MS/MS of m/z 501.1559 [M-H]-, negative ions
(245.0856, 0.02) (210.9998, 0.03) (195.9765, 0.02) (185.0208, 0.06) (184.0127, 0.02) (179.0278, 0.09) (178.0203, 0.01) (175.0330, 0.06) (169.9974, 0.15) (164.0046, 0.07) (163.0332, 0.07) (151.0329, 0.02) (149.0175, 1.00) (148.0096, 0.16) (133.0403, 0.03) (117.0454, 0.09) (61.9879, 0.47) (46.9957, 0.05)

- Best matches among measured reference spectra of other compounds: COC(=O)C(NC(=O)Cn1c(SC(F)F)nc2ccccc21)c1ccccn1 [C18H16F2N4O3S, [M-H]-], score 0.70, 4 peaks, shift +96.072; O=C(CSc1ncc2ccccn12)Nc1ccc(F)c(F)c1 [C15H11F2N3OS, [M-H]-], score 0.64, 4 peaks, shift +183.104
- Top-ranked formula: C23H30N6OS3
- Fragmentation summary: 185.0208 C7H9N2S2-; 179.0278 C8H7N2OS-; 175.0330 C9H7N2S-; 163.0332 C8H7N2S-; 149.0175 C7H5N2S-; 148.0096 C7H4N2S-; 117.0454 C7H5N2-; 46.9957 CH3S-
- Class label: Amino acids, peptides, and analogues
- SMILES: CSc1cc(C)nc(SC)c1NC(=O)CN1CCN(CCSc2nc3ccccc3[nH]2)CC1
- Instrument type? Orbitrap ID-X
- CE: NCE 60
